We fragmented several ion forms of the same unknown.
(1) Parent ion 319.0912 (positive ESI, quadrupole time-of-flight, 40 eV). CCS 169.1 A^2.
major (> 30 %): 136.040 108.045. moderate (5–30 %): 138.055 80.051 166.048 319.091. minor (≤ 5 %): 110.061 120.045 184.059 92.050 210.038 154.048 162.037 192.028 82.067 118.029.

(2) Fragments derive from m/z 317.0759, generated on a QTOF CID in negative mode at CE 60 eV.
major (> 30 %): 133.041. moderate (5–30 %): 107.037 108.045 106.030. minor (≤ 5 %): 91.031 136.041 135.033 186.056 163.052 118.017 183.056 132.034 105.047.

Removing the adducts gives 318.0839 from 319.0912 as [M+H]+; 318.0832 from 317.0759 as [M-H]-.
What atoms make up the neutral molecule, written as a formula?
C13H13F3N2O4
Exercise: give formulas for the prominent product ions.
from the [M-H]- precursor, 133.041 C7H5N2O-, 108.045 C6H6NO-, 107.037 C6H5NO-, 106.030 C6H4NO-, 91.031 C5H3N2-
Can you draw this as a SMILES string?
Cc1cc(=O)[nH]cc1C(=O)N1CC(C(=O)O)C(C(F)(F)F)C1
Compound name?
(3S,4S)-1-(4-methyl-6-oxo-1,6-dihydropyridine-3-carbonyl)-4-(trifluoromethyl)pyrrolidine-3-carboxylic acid
